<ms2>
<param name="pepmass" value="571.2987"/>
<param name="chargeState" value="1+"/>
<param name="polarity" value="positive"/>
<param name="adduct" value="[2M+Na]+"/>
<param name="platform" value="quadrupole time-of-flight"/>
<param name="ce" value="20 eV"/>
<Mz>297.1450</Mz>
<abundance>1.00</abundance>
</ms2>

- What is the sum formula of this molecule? C13H18N6O
